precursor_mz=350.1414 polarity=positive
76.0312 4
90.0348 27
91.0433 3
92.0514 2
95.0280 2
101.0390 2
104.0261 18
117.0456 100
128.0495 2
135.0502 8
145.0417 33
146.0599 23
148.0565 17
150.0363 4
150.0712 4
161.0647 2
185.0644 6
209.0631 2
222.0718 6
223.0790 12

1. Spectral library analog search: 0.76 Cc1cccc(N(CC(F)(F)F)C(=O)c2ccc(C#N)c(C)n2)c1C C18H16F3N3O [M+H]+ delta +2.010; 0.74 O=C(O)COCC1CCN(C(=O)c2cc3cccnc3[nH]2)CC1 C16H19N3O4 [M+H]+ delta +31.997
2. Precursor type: [M+H]+
3. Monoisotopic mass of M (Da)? 349.1339
4. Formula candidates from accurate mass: C19H16FN5O (+0.7 ppm), C11H20F5N5S (-5.3 ppm), C19H21F2NOS (+8.4 ppm), C8H22Cl2FN9O (+9.4 ppm), C8H22ClF2N9S (-9.8 ppm); 63 CHNOPSFCl formulas within 10 ppm
5. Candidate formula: C19H16FN5O
6. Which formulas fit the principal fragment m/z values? 223.0790 C15H10FN+, 222.0718 C15H9FN+, 185.0644 C12H8FN+, 150.0712 C9H9FN+, 150.0363 C8H5FNO+, 148.0565 C9H7FN+, 135.0502 C8H6FN+
7. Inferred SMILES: C1CCC12CN(C(=O)c1ccc(-n3cnnn3)cc1)c1cccc(F)c12
8. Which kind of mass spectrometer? Bruker timsTOF Pro 2
9. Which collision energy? 60 eV
10. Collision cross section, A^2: 277.9
